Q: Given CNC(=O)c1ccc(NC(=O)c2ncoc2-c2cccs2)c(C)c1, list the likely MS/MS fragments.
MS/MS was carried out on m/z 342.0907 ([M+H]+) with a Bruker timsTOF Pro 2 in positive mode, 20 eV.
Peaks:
342.0906 | 226 "C17H16N3O3S+"
311.0484 | 28 "C16H11N2O3S+"
285.0693 | 52 "C15H13N2O2S+"
196.0070 | 23
177.9966 | 999 "C8H4NO2S+"
150.0018 | 29 "C7H4NOS+"
147.0925 | 56 "C9H11N2+"
134.0608 | 122 "C8H8NO+"
